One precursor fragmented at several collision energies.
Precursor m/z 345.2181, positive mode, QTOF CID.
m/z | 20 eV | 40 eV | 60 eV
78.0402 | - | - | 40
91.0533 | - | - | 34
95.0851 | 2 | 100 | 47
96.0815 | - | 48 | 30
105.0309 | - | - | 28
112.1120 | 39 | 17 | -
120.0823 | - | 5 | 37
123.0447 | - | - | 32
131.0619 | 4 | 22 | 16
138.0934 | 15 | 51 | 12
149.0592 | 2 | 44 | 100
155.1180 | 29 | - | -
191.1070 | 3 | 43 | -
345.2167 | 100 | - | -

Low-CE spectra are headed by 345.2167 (C20H29N2O3+); high-CE spectra are headed by 149.0592 (C9H9O2+).
ADDUCT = [M+H-CH3OH]+
FRAGMENTS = 191.1070 C12H15O2+; 155.1180 C8H15N2O+; 149.0592 C9H9O2+; 138.0934 C8H12NO+; 131.0619 C8H7N2+; 123.0447 C7H7O2+; 120.0823 C8H10N+; 112.1120 C7H14N+
FORMULA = C21H32N2O4
SMILES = COC1(C)CCCN(C(=O)NCC(C)(C)c2ccc3c(c2)OCCO3)CC1
